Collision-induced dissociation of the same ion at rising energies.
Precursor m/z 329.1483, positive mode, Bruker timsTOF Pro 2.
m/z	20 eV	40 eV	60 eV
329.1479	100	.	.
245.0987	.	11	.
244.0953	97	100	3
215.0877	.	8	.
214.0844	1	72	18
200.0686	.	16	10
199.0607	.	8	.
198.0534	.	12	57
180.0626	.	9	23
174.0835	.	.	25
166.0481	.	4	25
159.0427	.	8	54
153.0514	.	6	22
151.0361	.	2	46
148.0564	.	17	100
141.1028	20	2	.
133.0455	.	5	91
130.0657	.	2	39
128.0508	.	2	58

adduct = [M+H]+
fragments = 244.0953 C12H13F3NO+, 214.0844 C11H11F3N+, 200.0686 C10H9F3N+, 198.0534 C10H7F3N+, 159.0427 C8H6F3+, 153.0514 C9H7F2+, 141.1028 C7H13N2O+
formula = C16H19F3N2O2
smiles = C=CCNC(=O)CN1CCOC(c2ccccc2C(F)(F)F)C1
name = N-(prop-2-en-1-yl)-2-{2-[2-(trifluoromethyl)phenyl]morpholin-4-yl}acetamide
